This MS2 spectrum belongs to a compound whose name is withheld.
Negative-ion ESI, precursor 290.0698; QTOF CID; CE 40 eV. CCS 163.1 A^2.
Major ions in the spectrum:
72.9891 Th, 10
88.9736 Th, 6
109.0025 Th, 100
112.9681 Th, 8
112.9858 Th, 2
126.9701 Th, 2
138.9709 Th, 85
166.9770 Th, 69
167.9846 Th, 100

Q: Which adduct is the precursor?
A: [M-H]-
Q: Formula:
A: C10H12F3N5S
Q: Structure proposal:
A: Cc1nn(C)c(C)c1CNc1nnc(C(F)(F)F)s1
